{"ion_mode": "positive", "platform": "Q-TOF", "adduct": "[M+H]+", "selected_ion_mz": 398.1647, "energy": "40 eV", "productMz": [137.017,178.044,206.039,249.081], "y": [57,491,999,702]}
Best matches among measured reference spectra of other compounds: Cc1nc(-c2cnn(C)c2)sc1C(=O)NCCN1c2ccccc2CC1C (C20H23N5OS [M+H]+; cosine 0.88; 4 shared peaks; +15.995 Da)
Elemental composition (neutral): C20H23N5O2S
Groups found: amide; methoxy; secondary amine; benzene ring; piperazine; pyrazole; thiazole
What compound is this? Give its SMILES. COc1ccccc1C1CNCCN1C(=O)c1sc(-c2cnn(C)c2)nc1C
